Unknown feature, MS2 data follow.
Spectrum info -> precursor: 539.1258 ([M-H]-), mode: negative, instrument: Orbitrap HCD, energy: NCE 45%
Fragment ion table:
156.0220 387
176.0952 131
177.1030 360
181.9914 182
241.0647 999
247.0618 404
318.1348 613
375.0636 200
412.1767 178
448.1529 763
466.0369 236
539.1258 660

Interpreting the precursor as [M-H]- gives M = 539.1258 + 1.0073, i.e. 540.1331 Da.
How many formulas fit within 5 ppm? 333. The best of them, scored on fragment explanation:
C23H29N2O9PS -0.1 ppm, 100%
C26H26ClN4O5P +0.3 ppm, 100%
C24H29ClN2O8S -0.4 ppm, 100%
C25H25ClN6O4S -2.9 ppm, 100%
Fragments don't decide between C25H25ClN6O4S and C23H29N2O9PS here. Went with C25H25ClN6O4S (-2.9 ppm, RDBE 16).
Interpreting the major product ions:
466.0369 C21H13ClN5O4S-, loss of C4H11N
181.9914 C7H4NO3S-, loss of C18H20ClN5O
177.1030 C10H13N2O-, loss of C15H11ClN4O3S
156.0220 C7H7ClNO-, loss of C18H17N5O3S
Conclusion: Pilaralisib, C25H25ClN6O4S, COc1ccc(Cl)c(Nc2nc3ccccc3nc2NS(=O)(=O)c2cccc(NC(=O)C(C)(C)N)c2)c1.
